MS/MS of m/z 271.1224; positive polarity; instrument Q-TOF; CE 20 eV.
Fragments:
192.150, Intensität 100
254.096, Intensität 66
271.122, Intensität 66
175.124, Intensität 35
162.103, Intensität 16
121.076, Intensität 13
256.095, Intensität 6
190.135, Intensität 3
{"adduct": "[M+H]+", "formula": "C11H18N4O2S", "smiles": "Cc1cccc(N2CCC(NS(N)(=O)=O)CC2)n1"}
